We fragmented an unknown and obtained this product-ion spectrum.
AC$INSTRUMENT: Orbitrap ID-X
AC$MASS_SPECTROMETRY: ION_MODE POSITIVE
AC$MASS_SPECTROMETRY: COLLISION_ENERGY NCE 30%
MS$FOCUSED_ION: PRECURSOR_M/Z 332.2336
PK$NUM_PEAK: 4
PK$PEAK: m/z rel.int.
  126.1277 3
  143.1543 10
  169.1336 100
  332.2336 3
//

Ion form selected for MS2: [M+H]+. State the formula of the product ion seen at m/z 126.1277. C8H16N+. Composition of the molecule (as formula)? C19H29N3O2. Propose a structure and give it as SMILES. CCCN1CCC(CNC(=O)NC(C)C2COc3ccccc32)C1.
